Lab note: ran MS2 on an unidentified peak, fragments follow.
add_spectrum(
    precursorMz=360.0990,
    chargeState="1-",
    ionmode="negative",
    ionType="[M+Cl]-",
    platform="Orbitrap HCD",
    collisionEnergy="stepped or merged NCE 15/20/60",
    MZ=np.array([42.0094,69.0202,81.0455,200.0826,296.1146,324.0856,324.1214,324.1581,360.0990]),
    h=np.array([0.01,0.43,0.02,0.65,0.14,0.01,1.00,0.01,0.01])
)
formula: C15H15N7O2
smiles: Cn1ccnc1C(=O)c1ccc(NC(=O)CCn2cnnn2)cc1
